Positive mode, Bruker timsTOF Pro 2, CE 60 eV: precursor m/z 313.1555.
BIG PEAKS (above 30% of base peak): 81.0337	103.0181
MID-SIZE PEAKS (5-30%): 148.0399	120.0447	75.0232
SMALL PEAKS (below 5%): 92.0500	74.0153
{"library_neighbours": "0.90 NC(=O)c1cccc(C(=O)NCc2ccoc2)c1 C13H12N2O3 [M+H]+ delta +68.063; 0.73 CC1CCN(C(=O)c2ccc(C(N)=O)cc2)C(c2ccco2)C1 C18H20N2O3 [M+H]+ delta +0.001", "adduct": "[M+H]+", "candidate_formulas": "C13H23F3N2OS (-0.3 ppm), C18H20N2O3 (+2.7 ppm), C12H22F2N2O5 (-4.7 ppm), C12H21N6O2P (+6.0 ppm), C13H29ClN2S2 (+6.9 ppm); 36 CHNOPSFCl formulas within 10 ppm", "formula": "C18H20N2O3", "smiles": "NC(=O)c1ccc(C(=O)N(Cc2ccco2)C2CCCC2)cc1"}
